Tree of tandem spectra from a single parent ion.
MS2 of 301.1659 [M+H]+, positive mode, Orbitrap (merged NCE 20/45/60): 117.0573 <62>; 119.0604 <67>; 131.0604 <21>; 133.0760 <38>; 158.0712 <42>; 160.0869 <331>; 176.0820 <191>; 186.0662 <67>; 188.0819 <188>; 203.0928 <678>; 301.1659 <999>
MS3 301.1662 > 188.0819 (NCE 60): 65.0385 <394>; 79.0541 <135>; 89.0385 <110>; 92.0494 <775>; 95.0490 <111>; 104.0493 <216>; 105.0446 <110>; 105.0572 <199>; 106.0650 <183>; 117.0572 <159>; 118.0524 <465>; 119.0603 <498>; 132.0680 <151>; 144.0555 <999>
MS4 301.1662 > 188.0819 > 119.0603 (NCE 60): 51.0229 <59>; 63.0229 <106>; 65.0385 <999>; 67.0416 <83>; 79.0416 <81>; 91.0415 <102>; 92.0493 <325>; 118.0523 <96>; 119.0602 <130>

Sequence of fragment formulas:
C16H21N4O2+ -(C6H11NO)-> C10H10N3O+ -(C3H3NO)-> C7H7N2+
{"formula": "C16H20N4O2", "smiles": "Cn1cc(-c2cncc(C(=O)NC3CCC(O)CC3)c2)cn1"}
